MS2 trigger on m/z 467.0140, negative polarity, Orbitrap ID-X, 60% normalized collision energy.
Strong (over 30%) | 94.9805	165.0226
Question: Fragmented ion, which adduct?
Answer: [M+Cl]-
Question: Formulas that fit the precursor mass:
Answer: C14H14ClF5N4O2S (0.0 ppm), C20H15ClFN2O4P (+0.9 ppm), C14H16F3O10P (+3.0 ppm); 174 CHNOPSFCl formulas within 5 ppm
Question: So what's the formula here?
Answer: C14H14ClF5N4O2S
Question: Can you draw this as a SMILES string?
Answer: C(OC)c1nn2c(CN3CC(CC(F)(F)Cl)CC3=O)c(C(F)(F)F)nc2s1
Question: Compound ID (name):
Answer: Padsevonil
